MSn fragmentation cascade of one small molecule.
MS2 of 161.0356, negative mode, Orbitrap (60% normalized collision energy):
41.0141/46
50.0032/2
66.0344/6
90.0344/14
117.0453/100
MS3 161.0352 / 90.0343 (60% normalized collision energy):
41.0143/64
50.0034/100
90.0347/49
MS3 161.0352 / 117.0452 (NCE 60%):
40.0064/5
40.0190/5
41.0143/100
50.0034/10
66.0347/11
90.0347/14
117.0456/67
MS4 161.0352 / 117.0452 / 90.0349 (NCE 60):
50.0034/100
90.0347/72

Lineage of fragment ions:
C8H5N2O2-, minus CO2 gives C7H5N2-, minus CHN gives C6H4N-
1. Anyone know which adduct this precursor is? [M-H]-
2. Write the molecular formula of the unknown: C8H6N2O2
3. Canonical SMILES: c1ccc(C(=O)O)c2[nH]ncc12
4. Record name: 1H-Indazole-7-carboxylic acid
